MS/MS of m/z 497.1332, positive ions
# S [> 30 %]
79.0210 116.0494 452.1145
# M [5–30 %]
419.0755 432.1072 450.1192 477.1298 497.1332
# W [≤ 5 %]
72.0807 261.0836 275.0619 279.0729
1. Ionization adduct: [M+H]+
2. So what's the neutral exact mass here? 496.1271
3. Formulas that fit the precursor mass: C14H31ClFN6O4PS2 (+0.2 ppm), C23H21ClN6O5 (-0.5 ppm), C24H16F4N6O2 (-2.3 ppm), C17H25FN4O10S (-3.3 ppm); 235 CHNOPSFCl formulas within 5 ppm
4. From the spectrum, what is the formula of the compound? C24H16F4N6O2
5. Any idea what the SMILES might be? Cc1c(NC(=O)c2cc(C(N)=O)nc3cc(F)ccc23)c(C(F)(F)F)nn1Cc1ccc(C#N)cc1
6. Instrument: Orbitrap ID-X
7. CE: NCE 30%
